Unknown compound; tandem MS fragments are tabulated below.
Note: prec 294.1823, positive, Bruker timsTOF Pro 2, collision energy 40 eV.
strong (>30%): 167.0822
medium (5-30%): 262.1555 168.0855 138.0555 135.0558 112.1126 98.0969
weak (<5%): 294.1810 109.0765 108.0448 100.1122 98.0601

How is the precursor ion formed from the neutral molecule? [M+H]+
State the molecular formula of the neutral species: C15H23N3O3
Candidate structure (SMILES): COC(=O)c1c(C)nn(CC(=O)N2CCCCC2C)c1C
